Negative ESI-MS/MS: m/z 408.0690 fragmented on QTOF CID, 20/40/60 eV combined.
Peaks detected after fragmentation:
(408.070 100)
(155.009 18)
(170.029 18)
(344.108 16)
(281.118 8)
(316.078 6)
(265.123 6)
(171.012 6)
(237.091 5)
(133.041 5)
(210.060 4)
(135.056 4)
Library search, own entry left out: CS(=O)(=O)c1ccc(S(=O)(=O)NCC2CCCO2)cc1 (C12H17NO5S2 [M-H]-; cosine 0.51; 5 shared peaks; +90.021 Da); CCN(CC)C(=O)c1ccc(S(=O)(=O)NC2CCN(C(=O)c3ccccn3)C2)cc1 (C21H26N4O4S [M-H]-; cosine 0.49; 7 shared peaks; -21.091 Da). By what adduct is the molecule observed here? [M-H]-. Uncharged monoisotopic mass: 409.0766. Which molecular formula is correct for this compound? C17H19N3O5S2. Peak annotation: 316.078 C15H14N3O3S-; 170.029 C7H8NO2S-; 133.041 C7H5N2O-. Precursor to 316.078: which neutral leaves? C2H4O2S. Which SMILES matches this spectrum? CS(=O)(=O)c1ccc(S(=O)(=O)NC2CCN(C(=O)c3ccccn3)C2)cc1.
